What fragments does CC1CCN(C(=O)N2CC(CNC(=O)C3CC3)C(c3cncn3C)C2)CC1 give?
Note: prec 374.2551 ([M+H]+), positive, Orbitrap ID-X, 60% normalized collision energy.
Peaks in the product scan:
- dominant [30-100%]: 55.054 83.085
- intermediate [5-30%]: 69.033 69.070 84.080 97.064 126.091 135.092 147.091 164.118 178.097 190.097 207.124
- minor [0-5%]: 98.096 121.076 133.076
